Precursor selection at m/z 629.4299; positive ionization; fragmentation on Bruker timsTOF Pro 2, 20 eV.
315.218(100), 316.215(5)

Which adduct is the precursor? [2M+H]+
Which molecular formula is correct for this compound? C18H26N4O
